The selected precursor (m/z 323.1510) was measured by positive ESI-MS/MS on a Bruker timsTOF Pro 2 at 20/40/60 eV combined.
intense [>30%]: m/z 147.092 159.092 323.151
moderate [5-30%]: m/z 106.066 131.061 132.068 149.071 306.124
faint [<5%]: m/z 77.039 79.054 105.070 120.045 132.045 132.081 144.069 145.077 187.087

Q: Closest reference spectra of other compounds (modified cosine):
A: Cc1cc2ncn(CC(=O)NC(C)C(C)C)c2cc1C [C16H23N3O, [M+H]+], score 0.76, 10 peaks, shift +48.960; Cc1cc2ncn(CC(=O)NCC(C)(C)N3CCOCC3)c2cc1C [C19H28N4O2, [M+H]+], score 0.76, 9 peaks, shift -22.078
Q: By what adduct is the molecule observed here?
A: [M+H]+
Q: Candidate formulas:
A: C13H21F3N4S (-0.6 ppm), C18H18N4O2 (+2.3 ppm), C9H21F3N4O5 (-8.3 ppm), C15H19F5N2 (-9.7 ppm); 39 CHNOPSFCl formulas within 10 ppm
Q: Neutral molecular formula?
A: C18H18N4O2
Q: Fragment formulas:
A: 306.124 C18H16N3O2+; 159.092 C10H11N2+; 149.071 C8H9N2O+; 147.092 C9H11N2+; 145.077 C9H9N2+; 132.068 C8H8N2+; 131.061 C8H7N2+; 106.066 C7H8N+
Q: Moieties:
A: amide, benzene ring, imidazole
Q: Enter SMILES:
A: c12cc(C)c(C)cc1n(CC(=O)Nc1ccc(C(N)=O)cc1)cn2
